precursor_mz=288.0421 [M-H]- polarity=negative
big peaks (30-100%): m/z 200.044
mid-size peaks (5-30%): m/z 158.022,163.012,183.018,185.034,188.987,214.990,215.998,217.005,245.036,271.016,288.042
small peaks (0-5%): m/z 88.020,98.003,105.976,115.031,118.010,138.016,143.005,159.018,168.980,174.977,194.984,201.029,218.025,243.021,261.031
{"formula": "C11H10F3N3OS", "fragments": "271.016 C11H6F3N2OS-, 245.036 C10H8F3N2S-, 217.005 C8H4F3N2S-, 215.998 C8H3F3N2S-, 214.990 C8H2F3N2S-, 185.034 C8H4F3N2-, 183.018 C8H2F3N2-, 158.022 C7H3F3N-", "rdbe": "7", "groups": "amide, nitrile, thioether, pyridine, trifluoromethyl", "smiles": "Cc1cc(C(F)(F)F)c(C#N)c(SC(C)C(N)=O)n1", "instrument": "Bruker timsTOF Pro 2", "collision_energy": "20/40/60 eV combined", "ccs": "155.2"}
